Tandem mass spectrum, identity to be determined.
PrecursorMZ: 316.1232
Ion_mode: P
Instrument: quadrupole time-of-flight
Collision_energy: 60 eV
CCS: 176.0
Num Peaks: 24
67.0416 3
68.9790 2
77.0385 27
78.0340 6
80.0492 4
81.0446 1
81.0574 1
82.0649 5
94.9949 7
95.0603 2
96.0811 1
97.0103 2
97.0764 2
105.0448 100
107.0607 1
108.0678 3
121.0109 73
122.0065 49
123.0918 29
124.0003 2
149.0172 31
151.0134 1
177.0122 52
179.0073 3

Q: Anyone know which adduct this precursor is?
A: [M+H]+
Q: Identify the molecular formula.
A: C15H17N5OS
Q: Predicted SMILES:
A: Cc1n[nH]c(C)c1CCNC(=O)c1ccc(-c2cc[nH]n2)s1
